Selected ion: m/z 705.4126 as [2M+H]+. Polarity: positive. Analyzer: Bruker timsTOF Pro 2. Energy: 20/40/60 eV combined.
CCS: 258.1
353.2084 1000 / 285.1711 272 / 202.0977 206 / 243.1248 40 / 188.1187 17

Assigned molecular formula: C19H24N6O. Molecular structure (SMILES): Cc1cc(C(=O)N2CCCC(n3ccnc3)C2)c2cnn(C(C)C)c2n1.
